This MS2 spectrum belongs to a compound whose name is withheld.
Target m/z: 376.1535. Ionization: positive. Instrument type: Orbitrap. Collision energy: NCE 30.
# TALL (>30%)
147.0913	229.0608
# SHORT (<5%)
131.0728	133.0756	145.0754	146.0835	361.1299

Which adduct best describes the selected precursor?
[M]+
Which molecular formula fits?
C21H20N4O3
Substructures:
ester; amide; methoxy; aniline nitrogen; benzene ring; pyrazole
Predicted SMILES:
N1(C(=O)c2cc(C(=O)OC)nn2-c2ccccc2)CCN(C)c2ccccc21
